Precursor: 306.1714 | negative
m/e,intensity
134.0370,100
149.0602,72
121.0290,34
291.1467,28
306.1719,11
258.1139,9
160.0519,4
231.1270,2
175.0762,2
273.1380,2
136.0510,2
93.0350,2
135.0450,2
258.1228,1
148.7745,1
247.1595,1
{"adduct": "[M-H]-", "formula": "C17H25NO4", "name": "2-{2-[2-(3,4-dimethoxyphenyl)ethyl]piperidin-1-yl}acetic acid", "smiles": "COc1ccc(CCC2CCCCN2CC(=O)O)cc1OC", "instrument": "Bruker timsTOF Pro 2", "collision_energy": "40 eV", "ccs": "176.0"}
